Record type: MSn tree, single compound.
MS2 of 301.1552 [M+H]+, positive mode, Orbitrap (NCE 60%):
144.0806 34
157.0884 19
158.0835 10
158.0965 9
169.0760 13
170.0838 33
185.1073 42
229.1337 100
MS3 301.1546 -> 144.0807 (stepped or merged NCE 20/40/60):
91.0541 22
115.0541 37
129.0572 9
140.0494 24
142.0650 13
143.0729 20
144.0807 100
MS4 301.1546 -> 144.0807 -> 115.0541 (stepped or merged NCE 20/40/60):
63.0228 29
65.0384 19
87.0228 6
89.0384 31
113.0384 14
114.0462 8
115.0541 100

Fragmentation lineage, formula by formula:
C17H21N2O3+ -(C7H11NO3)-> C10H10N+ -(CH3N)-> C9H7+
formula: C17H20N2O3
name: ethyl 6-methyl-4-(4-morpholinyl)-3-quinolinecarboxylate
smiles: CCOC(=O)c1cnc2ccc(C)cc2c1N1CCOCC1
